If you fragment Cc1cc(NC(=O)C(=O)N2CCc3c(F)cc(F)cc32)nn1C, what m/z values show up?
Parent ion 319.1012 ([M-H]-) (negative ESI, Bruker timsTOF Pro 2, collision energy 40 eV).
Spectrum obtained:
* 127.036 (8)
* 152.031 (64)
* 154.048 (100)
CCS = 178.8
